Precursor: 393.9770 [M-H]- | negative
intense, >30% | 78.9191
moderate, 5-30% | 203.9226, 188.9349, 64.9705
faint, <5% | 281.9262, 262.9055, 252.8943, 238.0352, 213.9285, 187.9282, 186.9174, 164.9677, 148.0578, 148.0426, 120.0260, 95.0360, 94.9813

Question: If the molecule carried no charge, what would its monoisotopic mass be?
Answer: 394.9838
Question: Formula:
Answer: C13H15BrFNO5S
Question: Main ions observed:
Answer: 78.9191 Br-; 64.9705 HO2S-
Question: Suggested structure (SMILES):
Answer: COc1cc(Br)c(F)cc1S(=O)(=O)N1CCCC(C(=O)O)C1
Question: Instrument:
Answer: Bruker timsTOF Pro 2
Question: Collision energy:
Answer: 60 eV
Question: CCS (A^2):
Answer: 170.7
